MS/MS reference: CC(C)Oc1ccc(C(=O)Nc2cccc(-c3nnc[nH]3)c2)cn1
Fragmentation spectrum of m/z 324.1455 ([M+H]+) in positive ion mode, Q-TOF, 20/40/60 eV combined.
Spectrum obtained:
ProductMz | intensity | label
---: | ---: | ---:
92.0502 | 0.03 | C6H6N+
94.0292 | 0.08 | C5H4NO+
119.0608 | 0.05 | C7H7N2+
122.0244 | 0.33 | C6H4NO2+
134.0722 | 0.06 | 
161.0829 | 0.34 | C8H9N4+
282.0999 | 1.00 | C14H12N5O2+
Collision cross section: 192.2
